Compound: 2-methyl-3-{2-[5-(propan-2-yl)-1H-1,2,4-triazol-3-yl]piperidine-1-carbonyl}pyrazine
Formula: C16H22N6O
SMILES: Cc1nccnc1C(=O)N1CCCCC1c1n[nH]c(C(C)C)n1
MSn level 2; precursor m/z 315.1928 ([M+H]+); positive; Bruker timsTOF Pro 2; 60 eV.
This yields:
66.0341:12%, 93.0449:100%, 108.0555:5%, 135.0789:5%, 136.0868:5%, 150.1025:7%, 162.1031:32%, 178.1346:5%
CCS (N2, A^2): 174.8
